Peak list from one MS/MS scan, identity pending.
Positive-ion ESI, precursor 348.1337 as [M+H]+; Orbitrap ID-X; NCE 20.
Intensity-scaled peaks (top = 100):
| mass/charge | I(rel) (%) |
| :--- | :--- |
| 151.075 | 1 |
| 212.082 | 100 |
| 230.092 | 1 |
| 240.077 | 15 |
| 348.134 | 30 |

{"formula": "C20H17N3O3", "rdbe": "14", "smiles": "c12ccccc1n(CC(=O)c1ccc(OC)cc1)c(-c1nnc(C)o1)c2"}
